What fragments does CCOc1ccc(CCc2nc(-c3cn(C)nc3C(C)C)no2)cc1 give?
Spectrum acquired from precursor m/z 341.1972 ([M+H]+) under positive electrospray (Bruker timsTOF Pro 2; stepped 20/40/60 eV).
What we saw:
77.0393 35 C6H5+
107.0497 435 C7H7O+
121.0663 35 C8H9O+
123.0670 85 C5H7N4+
135.0802 212 C9H11O+
150.1025 119
164.0699 49
165.1143 42 C8H13N4+
206.1167 119
341.1996 999 C19H25N4O2+
